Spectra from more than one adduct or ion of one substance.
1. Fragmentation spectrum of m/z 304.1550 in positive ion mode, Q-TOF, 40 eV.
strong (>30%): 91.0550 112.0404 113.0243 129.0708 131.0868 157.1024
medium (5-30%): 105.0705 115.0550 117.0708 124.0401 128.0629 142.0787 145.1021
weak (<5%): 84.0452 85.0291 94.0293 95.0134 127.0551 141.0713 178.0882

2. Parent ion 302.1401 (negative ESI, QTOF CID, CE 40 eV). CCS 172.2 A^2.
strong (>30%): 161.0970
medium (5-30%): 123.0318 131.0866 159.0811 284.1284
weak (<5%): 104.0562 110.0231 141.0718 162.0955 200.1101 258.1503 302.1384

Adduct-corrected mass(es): 303.1477 from 304.1550 as [M+H]+, 303.1474 from 302.1401 as [M-H]-.
FORMULA: C17H21NO4
FRAGMENTS: from the [M-H]- precursor, 284.1284 C17H18NO3-, 161.0970 C11H13O-, 159.0811 C11H11O-, 131.0866 C10H11-, 123.0318 C6H5NO2-
SMILES: O=C(O)C1CC1C(=O)NCC1(c2ccccc2)CCOCC1
